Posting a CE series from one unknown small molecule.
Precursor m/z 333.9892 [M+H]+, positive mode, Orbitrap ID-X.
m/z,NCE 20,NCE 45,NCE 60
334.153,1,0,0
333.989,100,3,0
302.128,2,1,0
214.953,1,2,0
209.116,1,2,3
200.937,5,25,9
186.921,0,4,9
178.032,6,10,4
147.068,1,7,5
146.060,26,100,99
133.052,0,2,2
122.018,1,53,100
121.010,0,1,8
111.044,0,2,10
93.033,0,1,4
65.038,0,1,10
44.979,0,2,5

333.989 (C15H13BrNOS+) dominates at low energy and 122.018 (C7H6S+) at high energy.
Fragments: 200.937 C7H6BrS+, 178.032 C9H8NOS+, 146.060 C9H8NO+, 122.018 C7H6S+
Formula: C15H12BrNOS
Smiles: Brc1ccc(SCCc2nc3ccccc3o2)cc1
